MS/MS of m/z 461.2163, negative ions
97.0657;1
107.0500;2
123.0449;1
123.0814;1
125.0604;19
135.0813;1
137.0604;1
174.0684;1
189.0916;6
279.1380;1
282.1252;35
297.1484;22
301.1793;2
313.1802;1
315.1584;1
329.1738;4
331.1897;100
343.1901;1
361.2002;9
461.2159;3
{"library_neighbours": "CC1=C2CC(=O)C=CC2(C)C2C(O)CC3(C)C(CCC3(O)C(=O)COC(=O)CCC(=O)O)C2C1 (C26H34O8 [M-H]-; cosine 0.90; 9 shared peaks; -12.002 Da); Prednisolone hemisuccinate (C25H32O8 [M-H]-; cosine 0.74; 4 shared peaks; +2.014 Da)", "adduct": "[M-H]-", "formula": "C25H34O8", "groups": "carboxylic acid; ester; ketone; alcohol; steroid-type tetracycle", "name": "hydrocortisone hemisuccinate", "smiles": "CC12CCC(=O)C=C1CCC1C2C(O)CC2(C)C1CCC2(O)C(=O)COC(=O)CCC(=O)O", "instrument": "Orbitrap ID-X", "collision_energy": "merged NCE 15/20/60"}
